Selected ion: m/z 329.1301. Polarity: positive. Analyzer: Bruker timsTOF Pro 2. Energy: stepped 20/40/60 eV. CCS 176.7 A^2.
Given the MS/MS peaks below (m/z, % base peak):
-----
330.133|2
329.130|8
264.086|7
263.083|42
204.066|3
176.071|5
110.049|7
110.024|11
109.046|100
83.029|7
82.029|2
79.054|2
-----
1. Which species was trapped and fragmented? [M+H]+
2. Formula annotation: C18H17FN2O3
3. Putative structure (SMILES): O=C(CN1C(=O)C2C3C=CC(C3)C2C1=O)NCc1cccc(F)c1
4. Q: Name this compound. 2-{3,5-dioxo-4-azatricyclo[5.2.1.0,2,6]dec-8-en-4-yl}-N-[(3-fluorophenyl)methyl]acetamide
